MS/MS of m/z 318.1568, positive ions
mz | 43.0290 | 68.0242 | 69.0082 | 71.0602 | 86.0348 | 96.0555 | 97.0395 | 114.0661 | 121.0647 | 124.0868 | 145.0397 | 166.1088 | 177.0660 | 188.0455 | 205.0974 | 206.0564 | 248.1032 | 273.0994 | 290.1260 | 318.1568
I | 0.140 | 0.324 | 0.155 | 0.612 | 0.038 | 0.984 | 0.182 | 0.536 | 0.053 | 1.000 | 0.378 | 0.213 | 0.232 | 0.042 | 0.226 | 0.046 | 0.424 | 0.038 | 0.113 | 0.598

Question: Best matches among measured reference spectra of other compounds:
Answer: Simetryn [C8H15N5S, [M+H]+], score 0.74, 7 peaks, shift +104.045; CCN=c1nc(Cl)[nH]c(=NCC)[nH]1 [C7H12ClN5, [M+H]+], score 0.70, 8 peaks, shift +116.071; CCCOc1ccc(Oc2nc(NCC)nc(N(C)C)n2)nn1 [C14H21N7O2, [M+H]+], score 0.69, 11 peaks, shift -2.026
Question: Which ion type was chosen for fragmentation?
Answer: [M+H]+
Question: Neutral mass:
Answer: 317.1488
Question: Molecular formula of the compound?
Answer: C15H19N5O3
Question: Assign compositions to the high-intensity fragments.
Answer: 290.1260 C13H16N5O3+, 273.0994 C13H13N4O3+, 166.1088 C7H12N5+
Question: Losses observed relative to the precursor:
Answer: C2H4 (ethylene) to 290.1260, C2H7N (dimethylamine or ethylamine) to 273.0994
Question: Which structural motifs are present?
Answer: ester, methoxy, benzene ring
Question: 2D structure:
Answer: CCNc1nc(NCC)nc(Oc2ccc(C(=O)OC)cc2)n1
Question: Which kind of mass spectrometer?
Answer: Orbitrap ID-X
Question: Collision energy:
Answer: NCE 45
